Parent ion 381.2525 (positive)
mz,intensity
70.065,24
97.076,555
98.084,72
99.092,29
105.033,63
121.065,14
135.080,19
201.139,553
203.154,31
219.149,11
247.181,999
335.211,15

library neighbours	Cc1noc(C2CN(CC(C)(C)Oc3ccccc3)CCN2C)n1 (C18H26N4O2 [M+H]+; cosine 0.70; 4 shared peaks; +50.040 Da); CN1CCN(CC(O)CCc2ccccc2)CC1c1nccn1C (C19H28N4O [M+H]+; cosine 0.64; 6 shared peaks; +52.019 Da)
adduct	[M+H]+
candidate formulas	C17H29FN8O (+1.0 ppm), C24H32N2O2 (-3.0 ppm), C15H34FN6O2P (-3.3 ppm); 17 CHNOPSFCl formulas within 5 ppm
formula	C24H32N2O2
precursor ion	C24H33N2O2+
fragments	247.181 C15H23N2O+, 203.154 C13H19N2+, 201.139 C13H17N2+, 105.033 C7H5O+, 98.084 C5H10N2+, 97.076 C5H9N2+
rdbe	10
class	Carbonyl compounds
name	Eprazinone
smiles	CCOC(CN1CCN(CC(C)C(=O)c2ccccc2)CC1)c1ccccc1
instrument	Orbitrap ID-X
collision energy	NCE 30%
